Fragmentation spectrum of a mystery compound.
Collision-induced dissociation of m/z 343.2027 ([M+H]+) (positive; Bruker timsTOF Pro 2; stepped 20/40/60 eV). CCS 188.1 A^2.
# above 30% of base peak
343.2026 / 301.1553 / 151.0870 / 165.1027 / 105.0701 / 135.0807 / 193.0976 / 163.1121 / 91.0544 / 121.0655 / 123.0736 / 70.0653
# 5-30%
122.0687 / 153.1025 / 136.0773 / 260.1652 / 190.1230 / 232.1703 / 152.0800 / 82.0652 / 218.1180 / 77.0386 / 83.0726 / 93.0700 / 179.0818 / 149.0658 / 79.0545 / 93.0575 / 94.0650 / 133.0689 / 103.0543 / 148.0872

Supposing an [M+H]+ ion, M works out to 343.2027 - 1.0073 = 342.1954 Da.
38 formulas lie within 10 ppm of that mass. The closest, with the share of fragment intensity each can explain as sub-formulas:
C13H26N8OS +1.2 ppm, 86%
C20H26N2O3 +3.2 ppm, 89%
C15H27ClN6O +5.7 ppm, 87%
C14H27N6O2P +6.2 ppm, 87%
We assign C20H26N2O3, which fits the MS/MS peaks best (+3.2 ppm; RDBE = 9).
With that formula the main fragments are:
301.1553 C17H21N2O3+, loss of propene (C3H6)
193.0976 C10H13N2O2+, loss of C10H14O
165.1027 C9H13N2O+, loss of C11H14O2
163.1121 C11H15O+, loss of C9H12N2O2
151.0870 C8H11N2O+, loss of C12H16O2
135.0807 C9H11O+, loss of C11H16N2O2
121.0655 C8H9O+, loss of C12H18N2O2
105.0701 C8H9+, loss of C12H18N2O3
91.0544 C7H7+, loss of C13H20N2O3; benzyl/tropylium
Fragment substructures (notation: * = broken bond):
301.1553 *c1ccc(C)cc1OCC(=O)N1CCCC1c1cc(C)on1
193.0976 *CC(=O)N1CCCC1c1cc(C)on1
163.1121 *COc1cc(C)ccc1C(C)C
151.0870 *N1CCCC1c1cc(C)on1
Formula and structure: C20H26N2O3; Cc1ccc(C(C)C)c(OCC(=O)N2CCCC2c2cc(C)on2)c1
